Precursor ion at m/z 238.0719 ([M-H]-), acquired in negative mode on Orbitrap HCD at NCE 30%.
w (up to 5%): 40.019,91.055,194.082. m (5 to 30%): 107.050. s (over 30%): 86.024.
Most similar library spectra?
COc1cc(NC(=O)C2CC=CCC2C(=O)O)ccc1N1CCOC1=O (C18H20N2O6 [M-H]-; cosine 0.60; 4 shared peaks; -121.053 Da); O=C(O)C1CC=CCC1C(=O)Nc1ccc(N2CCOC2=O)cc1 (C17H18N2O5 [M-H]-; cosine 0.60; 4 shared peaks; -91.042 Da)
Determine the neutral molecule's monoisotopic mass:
239.0794
What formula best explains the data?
C11H13NO5
Functional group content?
carboxylic acid, primary amine, benzene ring
Enter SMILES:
C(N)(C(=O)O)C(OCc1ccccc1)C(=O)O
Which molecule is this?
Dl-tboa
